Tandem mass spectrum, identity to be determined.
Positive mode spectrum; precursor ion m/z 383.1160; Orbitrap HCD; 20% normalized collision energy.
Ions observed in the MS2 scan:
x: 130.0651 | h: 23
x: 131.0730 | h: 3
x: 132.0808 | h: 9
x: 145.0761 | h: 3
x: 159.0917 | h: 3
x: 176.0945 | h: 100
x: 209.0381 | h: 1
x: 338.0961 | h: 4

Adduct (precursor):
[M+H]+
Exact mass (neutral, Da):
382.1100
The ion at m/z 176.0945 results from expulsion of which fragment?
C9H7N2O2S
Candidate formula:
C19H18N4O3S
Translate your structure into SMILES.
NC(=O)C1CCN(S(=O)(=O)c2cnn(-c3ccccc3)c2)c2ccccc21
